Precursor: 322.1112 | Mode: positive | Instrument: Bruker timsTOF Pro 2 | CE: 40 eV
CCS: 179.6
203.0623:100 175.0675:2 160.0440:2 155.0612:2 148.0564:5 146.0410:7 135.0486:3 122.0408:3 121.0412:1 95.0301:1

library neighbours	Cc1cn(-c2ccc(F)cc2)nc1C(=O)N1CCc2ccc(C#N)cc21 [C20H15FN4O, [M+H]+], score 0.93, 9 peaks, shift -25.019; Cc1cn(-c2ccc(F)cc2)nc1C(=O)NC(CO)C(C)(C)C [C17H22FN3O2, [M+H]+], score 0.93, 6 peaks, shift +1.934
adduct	[M+H]+
formula	C17H12FN5O
fragments	203.0623 C11H8FN2O+; 146.0410 C9H5FN+
rdbe	14
name	N-(3-cyanopyridin-4-yl)-1-(4-fluorophenyl)-4-methyl-1H-pyrazole-3-carboxamide
smiles	c1cc(NC(=O)c2nn(-c3ccc(F)cc3)cc2C)c(C#N)cn1
